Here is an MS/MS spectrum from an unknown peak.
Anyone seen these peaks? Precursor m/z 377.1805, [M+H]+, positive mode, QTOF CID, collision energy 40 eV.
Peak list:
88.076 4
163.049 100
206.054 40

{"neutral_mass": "376.1722", "fragments": "206.054 C7H7F3N3O+, 163.049 C6H6F3N2+, 88.076 C4H10NO+", "formula": "C16H23F3N4O3", "rdbe": "6", "smiles": "CC1CN(C(=O)NCc2nccn2CC(F)(F)F)CC2(CCOC2C)O1"}
